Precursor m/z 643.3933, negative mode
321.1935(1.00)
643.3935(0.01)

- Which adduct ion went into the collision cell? [2M-H]-
- Suggest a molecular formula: C16H26N4O3
- Main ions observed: 321.1935 C16H25N4O3-
- Which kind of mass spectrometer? Bruker timsTOF Pro 2
- Energy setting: 20 eV
- CCS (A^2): 262.6
